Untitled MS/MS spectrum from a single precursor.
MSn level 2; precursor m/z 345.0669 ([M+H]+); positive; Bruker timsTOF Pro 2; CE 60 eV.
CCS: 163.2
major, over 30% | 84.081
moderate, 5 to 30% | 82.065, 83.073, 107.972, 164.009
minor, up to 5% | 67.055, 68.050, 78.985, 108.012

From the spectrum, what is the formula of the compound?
C10H15F3N4O2S2
What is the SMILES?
FC(F)(F)c1nsc(N(C)C2CCN(S(C)(=O)=O)CC2)n1
What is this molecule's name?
1-methanesulfonyl-N-methyl-N-[3-(trifluoromethyl)-1,2,4-thiadiazol-5-yl]piperidin-4-amine
